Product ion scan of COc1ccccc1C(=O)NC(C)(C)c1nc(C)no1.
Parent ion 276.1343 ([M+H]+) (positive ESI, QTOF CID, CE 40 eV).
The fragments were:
| m/z | rel. int. |
|---|---|
| 135.045 | 100 |
| 92.026 | 6 |
| 79.055 | 7 |
| 77.038 | 30 |
| 70.066 | 3 |
Collision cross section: 160.5
